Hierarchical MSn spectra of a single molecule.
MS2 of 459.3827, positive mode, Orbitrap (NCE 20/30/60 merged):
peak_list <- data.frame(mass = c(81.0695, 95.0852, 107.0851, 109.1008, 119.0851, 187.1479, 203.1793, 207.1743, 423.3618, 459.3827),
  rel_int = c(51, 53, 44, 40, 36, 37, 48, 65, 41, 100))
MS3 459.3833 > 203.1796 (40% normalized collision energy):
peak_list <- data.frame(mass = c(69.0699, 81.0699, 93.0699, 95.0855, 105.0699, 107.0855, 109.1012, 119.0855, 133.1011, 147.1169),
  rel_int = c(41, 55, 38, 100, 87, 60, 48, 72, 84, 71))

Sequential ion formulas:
C30H51O3+ -(C15H28O3)-> C15H23+
Question: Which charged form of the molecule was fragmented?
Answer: [M+H-H2O]+
Question: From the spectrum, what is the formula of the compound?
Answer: C30H52O4
Question: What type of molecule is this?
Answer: Triterpenoids
Question: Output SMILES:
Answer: CC(C)=CCCC(C)(O)C1CCC2(C)C1C(O)CC1C3(C)CCC(O)C(C)(C)C3C(O)CC12C
Question: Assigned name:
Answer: Protopanaxatriol
